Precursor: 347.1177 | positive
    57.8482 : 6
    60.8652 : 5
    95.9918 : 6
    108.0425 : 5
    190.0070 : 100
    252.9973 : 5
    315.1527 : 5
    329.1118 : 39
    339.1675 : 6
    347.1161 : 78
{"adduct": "[M+H]+", "candidate_formulas": "C8H20ClFN8O2S (+0.5 ppm), C16H18N4O3S (+1.3 ppm), C9H12F6N8 (+4.4 ppm); 90 CHNOPSFCl formulas within 10 ppm", "formula": "C16H18N4O3S", "smiles": "c1ccnc(-c2nc(C(=O)N3CCCC(CCC(=O)O)C3)cs2)n1", "instrument": "Bruker timsTOF Pro 2", "collision_energy": "20 eV", "ccs": "171.0"}
